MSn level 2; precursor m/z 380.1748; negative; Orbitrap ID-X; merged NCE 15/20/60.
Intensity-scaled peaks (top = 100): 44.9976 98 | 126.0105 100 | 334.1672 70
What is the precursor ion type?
[M+HCOO]-
neutral_monoisotopic_mass:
335.1764
Neutral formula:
C18H26ClN3O
Report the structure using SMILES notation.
O=C(NCC1CCN(C2CCCC2)CC1)Nc1ccccc1Cl
Name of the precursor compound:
1-(2-Chlorophenyl)-3-((1-cyclopentylpiperidin-4-yl)methyl)urea
